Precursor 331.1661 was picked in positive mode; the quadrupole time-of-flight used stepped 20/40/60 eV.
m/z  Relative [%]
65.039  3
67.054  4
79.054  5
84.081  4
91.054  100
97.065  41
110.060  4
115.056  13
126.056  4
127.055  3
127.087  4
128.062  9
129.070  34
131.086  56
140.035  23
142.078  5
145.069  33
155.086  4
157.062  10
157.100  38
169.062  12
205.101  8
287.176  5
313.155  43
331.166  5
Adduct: [M+H]+
Formula: C18H22N2O4
Fragments: 313.155 C18H21N2O3+, 131.086 C10H11+, 91.054 C7H7+
Diagnostic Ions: 91.054 = benzyl/tropylium
Smiles: COCc1cc(C(=O)N2CCCC2(CO)Cc2ccccc2)no1
